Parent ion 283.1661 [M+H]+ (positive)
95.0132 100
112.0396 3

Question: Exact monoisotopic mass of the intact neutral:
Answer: 282.1580
Question: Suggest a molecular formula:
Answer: C14H22N2O4
Question: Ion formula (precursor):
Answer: C14H23N2O4+
Question: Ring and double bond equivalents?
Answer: 5
Question: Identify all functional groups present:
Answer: amide, carbamate, furan
Question: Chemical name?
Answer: ethyl N-{1-[(furan-2-yl)formamido]-4-methylpentan-2-yl}carbamate
Question: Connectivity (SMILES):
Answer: CCOC(=O)NC(CNC(=O)c1ccco1)CC(C)C
Question: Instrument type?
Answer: Bruker timsTOF Pro 2
Question: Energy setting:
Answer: 40 eV
Question: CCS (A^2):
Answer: 166.9
